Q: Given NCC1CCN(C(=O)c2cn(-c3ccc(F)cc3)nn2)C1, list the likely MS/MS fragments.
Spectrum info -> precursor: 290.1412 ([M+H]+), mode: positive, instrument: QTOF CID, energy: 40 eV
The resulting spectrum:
strong (>30%): 162.035 164.051
medium (5-30%): 82.065 [C5H8N+] 84.081 [C5H10N+] 95.029 [C6H4F+] 109.045 [C7H6F+] 122.041 124.056 134.040 135.048 136.056 151.087
